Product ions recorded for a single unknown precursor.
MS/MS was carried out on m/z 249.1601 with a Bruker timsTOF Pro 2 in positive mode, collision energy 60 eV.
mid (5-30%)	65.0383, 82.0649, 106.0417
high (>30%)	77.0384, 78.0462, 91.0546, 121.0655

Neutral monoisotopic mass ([M+H]+): 249.1601 - 1.0073 = 248.1528 Da
Considering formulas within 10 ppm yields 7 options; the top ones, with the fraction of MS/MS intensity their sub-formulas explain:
C7H20N8S -1.4 ppm, 48%
C14H20N2O2 +1.4 ppm, 100%
C11H21FN2O3 -3.2 ppm, 16%
C9H21ClN6 +4.8 ppm, 21%
C7H17FN8O +7.6 ppm, 48%
best_formula=C14H20N2O2 ppm_error=+1.4 rdbe=6
Given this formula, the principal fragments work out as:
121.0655 C8H9O+, loss of C6H12N2O
106.0417 C7H6O+, loss of C7H15N2O
91.0546 C7H7+, loss of C7H14N2O2; benzyl/tropylium
82.0649 C5H8N+, loss of C9H13NO2
78.0462 C6H6+, loss of C8H15N2O2
77.0384 C6H5+, loss of C8H16N2O2; phenyl
65.0383 C5H5+, loss of C9H16N2O2
Spectrum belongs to 1-[(3-methoxyphenyl)methyl]piperidine-4-carboxamide (C14H20N2O2); structure given as COc1cccc(CN2CCC(C(N)=O)CC2)c1.
